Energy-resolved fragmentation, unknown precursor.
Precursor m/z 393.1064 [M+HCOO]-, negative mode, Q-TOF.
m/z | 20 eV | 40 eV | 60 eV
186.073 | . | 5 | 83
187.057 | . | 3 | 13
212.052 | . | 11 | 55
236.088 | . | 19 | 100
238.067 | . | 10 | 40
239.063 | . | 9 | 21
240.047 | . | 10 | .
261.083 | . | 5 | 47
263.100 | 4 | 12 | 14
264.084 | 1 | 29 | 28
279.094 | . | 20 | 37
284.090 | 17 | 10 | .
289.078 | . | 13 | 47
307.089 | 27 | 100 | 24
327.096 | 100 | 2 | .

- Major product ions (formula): 307.089 C18H12FN2O2-, 289.078 C18H10FN2O-, 284.090 C17H12F2NO-, 279.094 C17H12FN2O-, 263.100 C14H13F2N2O-, 261.083 C17H10FN2-, 239.063 C14H8FN2O-, 212.052 C13H7FNO-
- Best-fit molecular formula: C18H15F3N2O2
- Write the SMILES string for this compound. NC(=O)C1CC(F)CN1C(=O)c1ccc(-c2ccc(F)cc2)cc1F
- So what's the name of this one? (2S,4R)-1-{3,4'-difluoro-[1,1'-biphenyl]-4-carbonyl}-4-fluoropyrrolidine-2-carboxamide
